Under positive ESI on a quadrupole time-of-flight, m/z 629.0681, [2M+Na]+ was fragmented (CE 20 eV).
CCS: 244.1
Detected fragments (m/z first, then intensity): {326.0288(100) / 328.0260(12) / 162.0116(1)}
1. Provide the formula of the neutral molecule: C15H13NO2S2
2. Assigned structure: c1(-c2cnc(CS(=O)c3cccc(C)c3)o2)cccs1
